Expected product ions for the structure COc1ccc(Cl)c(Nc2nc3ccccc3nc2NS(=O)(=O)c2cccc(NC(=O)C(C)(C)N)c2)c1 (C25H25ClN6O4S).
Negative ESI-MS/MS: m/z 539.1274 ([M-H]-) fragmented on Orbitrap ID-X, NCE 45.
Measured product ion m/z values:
strong (>30%): 156.022 [C7H7ClNO-] 177.103 [C10H13N2O-] 241.065 247.062 318.135 448.153 539.126 [C25H24ClN6O4S-]
medium (5-30%): 176.095 181.991 [C7H4NO3S-] 193.098 233.083 [C14H9N4-] 283.038 375.064 412.177 430.061 [C21H12N5O4S-] 466.037 [C21H13ClN5O4S-]
